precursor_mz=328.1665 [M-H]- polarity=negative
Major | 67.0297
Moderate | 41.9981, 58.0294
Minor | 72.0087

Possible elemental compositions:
C18H23N3O3 (-0.5 ppm), C9H25FN7O3P (-0.8 ppm), C14H27F3NO2P (+1.9 ppm), C11H23N9OS (-2.6 ppm), C11H29ClN5O2P (-2.9 ppm); 17 CHNOPSFCl formulas within 5 ppm
Formula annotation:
C18H23N3O3
Formula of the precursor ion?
C18H22N3O3-
Peak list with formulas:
67.0297 C3H3N2-; 58.0294 C2H4NO-; 41.9981 CNO-
Moieties:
amide, alcohol, benzene ring, imidazole
What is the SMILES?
O=C(COCc1ccccc1)NC1CC(Cn2ccnc2)CC1O
Instrument:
Orbitrap ID-X
Which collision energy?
60% (normalized)
